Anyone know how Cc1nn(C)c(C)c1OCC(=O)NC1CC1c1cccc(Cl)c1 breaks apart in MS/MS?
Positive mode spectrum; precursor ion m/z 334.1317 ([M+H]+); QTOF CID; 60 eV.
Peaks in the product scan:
# Product m/z,Abundance,assignment
97.0769,0.37,C5H9N2+
103.0548,0.47,C8H7+
109.0765,0.20,C6H9N2+
115.0548,1.00,C9H7+
116.0624,0.84,C9H8+
125.0163,0.25,C7H6Cl+
127.0871,0.63,C6H11N2O+
139.0875,0.23,C7H11N2O+
